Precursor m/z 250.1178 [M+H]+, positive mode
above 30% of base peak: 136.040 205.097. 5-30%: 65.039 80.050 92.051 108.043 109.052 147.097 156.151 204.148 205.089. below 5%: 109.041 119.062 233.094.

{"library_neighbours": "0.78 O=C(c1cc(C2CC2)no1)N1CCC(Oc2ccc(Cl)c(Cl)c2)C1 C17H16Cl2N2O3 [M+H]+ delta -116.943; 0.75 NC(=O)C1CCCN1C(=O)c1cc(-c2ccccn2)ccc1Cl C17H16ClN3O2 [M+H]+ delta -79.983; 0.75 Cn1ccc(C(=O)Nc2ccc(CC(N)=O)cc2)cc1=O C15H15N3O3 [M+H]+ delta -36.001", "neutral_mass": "249.1113", "formula": "C12H15N3O3", "smiles": "Cc1cc(C(=O)N2CCCC2C(N)=O)cc(O)n1", "instrument": "Bruker timsTOF Pro 2", "collision_energy": "stepped 20/40/60 eV", "ccs": "159.7"}
